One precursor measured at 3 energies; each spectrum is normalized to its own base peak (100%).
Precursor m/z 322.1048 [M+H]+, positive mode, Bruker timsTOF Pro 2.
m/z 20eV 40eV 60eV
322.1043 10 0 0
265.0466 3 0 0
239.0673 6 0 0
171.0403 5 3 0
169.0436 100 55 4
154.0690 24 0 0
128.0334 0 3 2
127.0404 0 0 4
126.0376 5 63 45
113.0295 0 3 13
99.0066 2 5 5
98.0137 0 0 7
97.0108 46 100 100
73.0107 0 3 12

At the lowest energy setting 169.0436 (C7H9N2OS+) is the base peak; at the highest, 97.0108 (C5H5S+) is.
- Provide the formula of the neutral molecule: C15H19N3OS2
- Annotated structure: Cc1csc(CCNC(=O)N(Cc2cccs2)C2CC2)n1
